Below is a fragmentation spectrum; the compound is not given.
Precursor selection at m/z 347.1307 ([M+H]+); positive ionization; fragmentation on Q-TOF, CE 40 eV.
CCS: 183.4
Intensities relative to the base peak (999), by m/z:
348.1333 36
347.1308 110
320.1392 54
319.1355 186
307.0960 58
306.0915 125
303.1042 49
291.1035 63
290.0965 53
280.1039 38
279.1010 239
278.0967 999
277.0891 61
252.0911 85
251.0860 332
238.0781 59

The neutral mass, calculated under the [M+H]+ assumption, is 347.1307 - 1.0073 = 346.1234 Da.
Within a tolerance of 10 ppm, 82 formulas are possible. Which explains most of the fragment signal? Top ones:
C20H15FN4O +1.3 ppm, 94%
C10H24FN4O4PS -1.6 ppm, 94%
C13H23N4O3PS +1.7 ppm, 94%
C12H16F6N4O +1.7 ppm, 94%
C10H13F3N10O +2.4 ppm, 94%
Candidates C20H15FN4O and C12H16F6N4O share identical fragment coverage; final call C20H15FN4O (+1.3 ppm, RDBE 15).
Candidate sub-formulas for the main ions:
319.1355 C19H16FN4+, loss of carbon monoxide (CO)
306.0915 C17H11FN4O+, loss of C3H5
303.1042 C18H12FN4+, loss of C2H4O
291.1035 C17H12FN4+, loss of C3H4O
277.0891 C16H10FN4+, loss of C4H6O
Possible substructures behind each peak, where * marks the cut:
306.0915 *n1c(-c2ccc(Oc3cnccn3)cc2)nc2c(F)cccc21
Which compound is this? 1-cyclopropyl-4-fluoro-2-[4-(pyrazin-2-yloxy)phenyl]-1H-1,3-benzodiazole, C20H15FN4O, SMILES Fc1cccc2c1nc(-c1ccc(Oc3cnccn3)cc1)n2C1CC1.
